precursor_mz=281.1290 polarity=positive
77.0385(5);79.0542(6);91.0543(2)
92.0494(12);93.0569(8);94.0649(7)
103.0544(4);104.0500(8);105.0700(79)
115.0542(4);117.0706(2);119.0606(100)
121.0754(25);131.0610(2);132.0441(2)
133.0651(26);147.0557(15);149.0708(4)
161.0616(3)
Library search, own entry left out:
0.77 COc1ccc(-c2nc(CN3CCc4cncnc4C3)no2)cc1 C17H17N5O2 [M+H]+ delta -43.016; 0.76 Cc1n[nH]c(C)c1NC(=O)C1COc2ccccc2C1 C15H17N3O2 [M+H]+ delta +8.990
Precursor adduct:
[M+H]+
From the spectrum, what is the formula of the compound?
C17H16N2O2
Determine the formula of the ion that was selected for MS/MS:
C17H17N2O2+
What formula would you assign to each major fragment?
147.0557 C8H7N2O+, 133.0651 C9H9O+, 121.0754 C7H9N2+, 119.0606 C7H7N2+, 105.0700 C8H9+
Which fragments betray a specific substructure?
77.0385 = phenyl
Functional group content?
amide; benzene ring; pyridine
Structural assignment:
Cc1cccc2c1CC(C(=O)N1Cc3cccnc3C1)O2
Instrument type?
Bruker timsTOF Pro 2
CE:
40 eV
CCS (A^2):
172.8
